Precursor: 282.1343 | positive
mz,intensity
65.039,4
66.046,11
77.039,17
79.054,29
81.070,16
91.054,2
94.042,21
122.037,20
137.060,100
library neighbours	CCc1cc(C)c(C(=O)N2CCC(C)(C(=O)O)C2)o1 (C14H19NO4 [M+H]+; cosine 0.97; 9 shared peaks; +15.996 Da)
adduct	[M+H]+
candidate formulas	C10H15F4N5 (+2.4 ppm), C14H19NO5 (+2.5 ppm), C13H20N3O2P (-8.1 ppm), C14H20ClN3O (-8.8 ppm), C11H23NO5S (-9.5 ppm); 16 CHNOPSFCl formulas within 10 ppm
formula	C14H19NO5
fragments	137.060 C8H9O2+; 94.042 C6H6O+; 79.054 C6H7+
smiles	CCc1cc(C)c(C(=O)N2CCOC(CC(=O)O)C2)o1
instrument	Bruker timsTOF Pro 2
collision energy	60 eV
ccs	162.3
